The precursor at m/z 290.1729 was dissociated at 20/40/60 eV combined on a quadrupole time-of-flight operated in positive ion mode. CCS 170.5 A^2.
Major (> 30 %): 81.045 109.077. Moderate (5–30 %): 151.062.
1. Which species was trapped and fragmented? [M+H]+
2. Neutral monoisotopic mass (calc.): 289.1651
3. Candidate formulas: C13H19N7O (+1.8 ppm), C10H20FN7O2 (-2.2 ppm), C12H24ClN5O (-4.5 ppm); 15 CHNOPSFCl formulas within 10 ppm
4. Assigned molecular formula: C13H19N7O
5. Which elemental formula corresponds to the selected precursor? C13H20N7O+
6. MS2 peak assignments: 151.062 C6H7N4O+, 109.077 C6H9N2+, 81.045 C4H5N2+
7. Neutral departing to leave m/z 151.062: C7H13N3
8. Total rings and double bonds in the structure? 8
9. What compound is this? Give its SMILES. CCn1cc(CN(C)C(=O)c2nc3n(n2)CCCN3)cn1
10. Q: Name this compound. N-[(1-ethyl-1H-pyrazol-4-yl)methyl]-N-methyl-4H,5H,6H,7H-[1,2,4]triazolo[1,5-a]pyrimidine-2-carboxamide
